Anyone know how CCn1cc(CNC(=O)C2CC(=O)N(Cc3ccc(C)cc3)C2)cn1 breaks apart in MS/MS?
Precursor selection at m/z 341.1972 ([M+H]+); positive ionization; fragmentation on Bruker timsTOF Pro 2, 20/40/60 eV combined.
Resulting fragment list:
105.0703:100 [C8H9+], 109.0765:65 [C6H9N2+], 81.0451:22 [C4H5N2+], 341.1969:10 [C19H25N4O2+], 79.0546:9 [C6H7+], 77.0390:8 [C6H5+], 97.0764:7 [C5H9N2+], 103.0548:6 [C8H7+], 213.1389:5, 201.1389:4 [C13H17N2+], 245.1278:3 [C14H17N2O2+]
CCS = 171.2
